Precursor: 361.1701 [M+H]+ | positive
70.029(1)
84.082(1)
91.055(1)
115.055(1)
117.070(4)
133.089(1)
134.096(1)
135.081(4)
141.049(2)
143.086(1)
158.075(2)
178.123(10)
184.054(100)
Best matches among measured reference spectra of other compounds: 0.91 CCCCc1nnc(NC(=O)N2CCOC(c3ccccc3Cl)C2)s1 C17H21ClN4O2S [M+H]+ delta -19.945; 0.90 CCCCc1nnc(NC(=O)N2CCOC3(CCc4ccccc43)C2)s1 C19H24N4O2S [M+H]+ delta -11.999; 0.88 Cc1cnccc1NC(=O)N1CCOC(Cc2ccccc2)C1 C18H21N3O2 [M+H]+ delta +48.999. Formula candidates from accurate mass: C15H31ClFO4P (-1.2 ppm), C18H24N4O2S (+2.3 ppm), C16H26FN2O4P (+3.9 ppm), C25H25Cl (-4.6 ppm), C13H29ClN2O7 (-9.7 ppm); 73 CHNOPSFCl formulas within 10 ppm. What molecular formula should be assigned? C18H24N4O2S. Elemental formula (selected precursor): C18H25N4O2S+. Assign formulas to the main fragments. 184.054 C7H10N3OS+, 178.123 C11H16NO+, 135.081 C9H11O+. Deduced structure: CCCCc1nnc(NC(=O)N2CCOC(C)(c3ccccc3)C2)s1. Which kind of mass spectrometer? Bruker timsTOF Pro 2. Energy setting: 40 eV. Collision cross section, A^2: 190.6.
